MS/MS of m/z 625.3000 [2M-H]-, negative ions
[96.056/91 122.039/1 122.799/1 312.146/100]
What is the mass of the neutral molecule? 313.1539
Assigned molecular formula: C16H19N5O2
Present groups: lactam, urea, benzene ring, pyrazole
Elucidated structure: O=C(NCc1cccc(N2CCCC2=O)c1)NCc1cc[nH]n1
MS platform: Bruker timsTOF Pro 2
Which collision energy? 40 eV
CCS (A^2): 228.3
